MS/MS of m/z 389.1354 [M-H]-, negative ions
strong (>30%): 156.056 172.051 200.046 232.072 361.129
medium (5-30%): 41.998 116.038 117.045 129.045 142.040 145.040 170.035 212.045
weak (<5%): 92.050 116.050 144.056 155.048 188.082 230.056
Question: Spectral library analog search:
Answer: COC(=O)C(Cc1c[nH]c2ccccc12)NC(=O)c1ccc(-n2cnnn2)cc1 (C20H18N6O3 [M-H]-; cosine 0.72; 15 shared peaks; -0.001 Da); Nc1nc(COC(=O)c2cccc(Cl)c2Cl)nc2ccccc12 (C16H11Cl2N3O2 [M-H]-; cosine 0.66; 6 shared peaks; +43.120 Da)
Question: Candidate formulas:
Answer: C22H27ClO2S (+1.7 ppm), C15H26F3O6P (+2.0 ppm), C11H25F2N6O3PS (+3.1 ppm), C20H18N6O3 (-3.5 ppm), C20H23F5S (-3.6 ppm); 70 CHNOPSFCl formulas within 5 ppm
Question: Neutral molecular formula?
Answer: C20H18N6O3
Question: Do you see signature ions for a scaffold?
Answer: 41.998 = cyanate
Question: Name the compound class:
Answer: Benzenoids > Benzene and substituted derivatives > Benzoic acids and derivatives
Question: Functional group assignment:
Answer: ester, amide, methoxy, benzene ring, indole
Question: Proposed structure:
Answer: COC(=O)C(Cc1c[nH]c2ccccc12)NC(=O)c1cccc(-n2cnnn2)c1
Question: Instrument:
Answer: Orbitrap ID-X, MSn scans merged into one pseudo-MS2
Question: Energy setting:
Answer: merged NCE 15/20/40/60
